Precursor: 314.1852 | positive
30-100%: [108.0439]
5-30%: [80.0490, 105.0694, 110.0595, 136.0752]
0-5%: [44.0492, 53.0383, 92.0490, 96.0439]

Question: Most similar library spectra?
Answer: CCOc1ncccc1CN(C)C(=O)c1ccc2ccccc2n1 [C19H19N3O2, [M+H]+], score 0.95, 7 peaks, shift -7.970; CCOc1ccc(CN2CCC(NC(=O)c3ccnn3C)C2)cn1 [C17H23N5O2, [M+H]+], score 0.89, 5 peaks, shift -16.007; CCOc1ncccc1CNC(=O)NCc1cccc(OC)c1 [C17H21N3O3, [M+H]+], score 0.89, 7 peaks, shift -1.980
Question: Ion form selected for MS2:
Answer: [M+H]+
Question: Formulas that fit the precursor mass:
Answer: C11H28FN5S2 (+2.9 ppm), C12H28ClN3O4 (+3.5 ppm), C18H23N3O2 (-3.5 ppm), C9H25FN7O2P (-3.9 ppm), C16H22F3N3 (+4.3 ppm); 13 CHNOPSFCl formulas within 5 ppm
Question: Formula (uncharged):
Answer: C18H23N3O2
Question: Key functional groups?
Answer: urea; benzene ring; pyridine
Question: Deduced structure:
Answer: CCOc1ncccc1CN(C)C(=O)NCCc1ccccc1
Question: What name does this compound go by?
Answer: 3-[(2-ETHOXYPYRIDIN-3-YL)METHYL]-3-METHYL-1-(2-PHENYLETHYL)UREA
Question: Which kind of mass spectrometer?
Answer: Orbitrap ID-X
Question: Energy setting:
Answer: 60% (normalized)
